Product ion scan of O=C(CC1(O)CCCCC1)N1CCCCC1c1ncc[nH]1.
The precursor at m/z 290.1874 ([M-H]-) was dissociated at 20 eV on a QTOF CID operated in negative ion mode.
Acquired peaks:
dominant: 192.1140. intermediate: 133.0765, 150.1039, 290.1875. minor: 272.1768.
